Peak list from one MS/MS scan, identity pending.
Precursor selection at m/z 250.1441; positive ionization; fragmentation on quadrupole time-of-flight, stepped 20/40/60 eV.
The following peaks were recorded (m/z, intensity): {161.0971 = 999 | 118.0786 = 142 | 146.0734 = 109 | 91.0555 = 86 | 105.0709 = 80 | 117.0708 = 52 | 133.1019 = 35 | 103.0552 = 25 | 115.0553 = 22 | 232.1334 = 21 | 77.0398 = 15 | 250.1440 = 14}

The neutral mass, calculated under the [M+H]+ assumption, is 250.1441 - 1.0073 = 249.1368 Da.
formula_candidates=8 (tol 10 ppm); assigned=C14H19NO3; error=+1.3 ppm; rdbe=6
The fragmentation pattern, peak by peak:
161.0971 C11H13O+, loss of C3H7NO2
146.0734 C10H10O+, loss of C4H10NO2
133.1019 C10H13+, loss of C4H7NO3
118.0786 C9H10+, loss of C5H10NO3
117.0708 C9H9+, loss of C5H11NO3
Fragmentation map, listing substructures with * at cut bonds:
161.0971 *C(=O)c1ccc(C(C)(C)C)cc1
133.1019 *c1ccc(C(C)(C)C)cc1
The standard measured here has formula C14H19NO3 and structure CC(C)(C)c1ccc(C(=O)NCCC(=O)O)cc1.
